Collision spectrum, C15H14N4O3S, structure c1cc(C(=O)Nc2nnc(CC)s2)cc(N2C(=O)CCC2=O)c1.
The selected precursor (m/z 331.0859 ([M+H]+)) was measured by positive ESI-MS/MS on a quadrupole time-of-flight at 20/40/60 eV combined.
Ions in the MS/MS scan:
+++ [above 30% of base peak]: 132.0451 [C8H6NO+]; 202.0505 [C11H8NO3+]
++ [5-30%]: 104.0500 [C7H6N+]; 146.0597 [C9H8NO+]; 174.0560 [C10H8NO2+]; 331.0864 [C15H15N4O3S+]
+ [below 5%]: 77.0378 [C6H5+]; 78.0323; 118.0662 [C8H8N+]; 174.0507
CCS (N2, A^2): 183.2
